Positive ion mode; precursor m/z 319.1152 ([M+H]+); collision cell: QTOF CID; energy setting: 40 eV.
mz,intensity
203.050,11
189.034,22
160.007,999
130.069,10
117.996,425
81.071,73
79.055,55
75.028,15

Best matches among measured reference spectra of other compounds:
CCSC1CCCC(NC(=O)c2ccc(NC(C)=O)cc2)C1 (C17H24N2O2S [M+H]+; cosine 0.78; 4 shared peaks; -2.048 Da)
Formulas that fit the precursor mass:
C10H23O9P (-0.1 ppm), C13H22N2O3S2 (+2.3 ppm), C14H10N10 (-3.4 ppm), C12H17F2N4O2P (+6.9 ppm), C13H25ClF2S2 (+7.8 ppm); 61 CHNOPSFCl formulas within 10 ppm
Formula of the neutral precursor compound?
C13H22N2O3S2
Top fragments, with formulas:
160.007 C5H6NO3S+, 117.996 C3H4NO2S+, 81.071 C6H9+, 79.055 C6H7+
Which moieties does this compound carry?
sulfonamide, thioether
Predicted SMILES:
CCSC1CCCCN(S(=O)(=O)c2c(C)noc2C)C1
